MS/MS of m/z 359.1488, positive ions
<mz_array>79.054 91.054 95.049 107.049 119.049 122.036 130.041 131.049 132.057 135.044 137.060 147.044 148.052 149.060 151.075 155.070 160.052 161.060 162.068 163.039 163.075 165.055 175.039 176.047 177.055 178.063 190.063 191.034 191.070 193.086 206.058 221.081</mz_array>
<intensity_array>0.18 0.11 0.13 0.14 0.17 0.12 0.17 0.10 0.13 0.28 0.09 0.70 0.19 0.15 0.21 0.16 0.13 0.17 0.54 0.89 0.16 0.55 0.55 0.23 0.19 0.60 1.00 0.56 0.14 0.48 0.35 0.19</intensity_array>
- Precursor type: [M+H]+
- Candidate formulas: C20H22O6 (-0.3 ppm), C16H26F4S2 (+0.9 ppm), C13H22N6O4S (-2.2 ppm), C13H19F5N4O2 (-3.6 ppm), C21H18N4O2 (-4.1 ppm); 41 CHNOPSFCl formulas within 5 ppm
- What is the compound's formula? C20H22O6
- Assigned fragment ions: 190.063 C11H10O3+; 163.039 C9H7O3+; 147.044 C9H7O2+
- Contained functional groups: ketone, methoxy, benzene ring
- What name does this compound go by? MD2-IN-1
- Candidate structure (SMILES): COc1ccc(C(=O)C=Cc2cc(OC)c(OC)c(OC)c2)cc1OC
- Instrument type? Orbitrap ID-X
- Which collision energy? NCE 60%
